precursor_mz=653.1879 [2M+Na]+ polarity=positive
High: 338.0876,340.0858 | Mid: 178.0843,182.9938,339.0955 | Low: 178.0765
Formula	C13H18ClN3O4
Precursor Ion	C26H36Cl2N6NaO8+
Smiles	Cn1cc(Cl)c(C(=O)N(CCC(=O)O)C2CCOCC2)n1
Instrument	Bruker timsTOF Pro 2
Collision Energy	40 eV
Ccs	244.5
